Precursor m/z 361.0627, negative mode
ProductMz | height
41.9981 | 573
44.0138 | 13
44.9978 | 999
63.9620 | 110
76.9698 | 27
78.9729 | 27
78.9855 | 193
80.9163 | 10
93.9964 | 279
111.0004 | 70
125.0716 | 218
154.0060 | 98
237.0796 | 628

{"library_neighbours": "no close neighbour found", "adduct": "[M+HCOO]-", "formula": "C13H17ClN2O3S", "fragments": "237.0796 C12H14ClN2O-; 154.0060 C7H5ClNO-; 125.0716 C6H9N2O-; 111.0004 C6H4Cl-; 93.9964 CH4NO2S-; 78.9855 CH3O2S-; 63.9620 O2S-; 41.9981 CNO-", "diagnostic_ions": "41.9981 = cyanate", "smiles": "CS(=O)(=O)N1CCCC(NC(=O)c2cccc(Cl)c2)C1", "instrument": "Orbitrap ID-X", "collision_energy": "60% (normalized)"}
